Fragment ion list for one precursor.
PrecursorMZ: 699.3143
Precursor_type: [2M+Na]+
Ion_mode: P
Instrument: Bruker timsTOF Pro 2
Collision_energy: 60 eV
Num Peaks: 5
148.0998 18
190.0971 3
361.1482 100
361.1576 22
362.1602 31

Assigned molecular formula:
C20H22N2O3
Functional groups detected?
amide; benzene ring
Any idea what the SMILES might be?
CNC(=O)C1(C(=O)Nc2cccc(OCc3cccc(C)c3)c2)CC1
